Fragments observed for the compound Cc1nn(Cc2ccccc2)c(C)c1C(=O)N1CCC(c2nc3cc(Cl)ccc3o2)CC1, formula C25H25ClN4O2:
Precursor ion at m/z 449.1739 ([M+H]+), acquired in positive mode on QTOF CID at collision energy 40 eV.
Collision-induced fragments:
strong (>30%): 91.055
medium (5-30%): 213.103 263.059 220.053
weak (<5%): 123.056
Ion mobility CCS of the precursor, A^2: 216.7
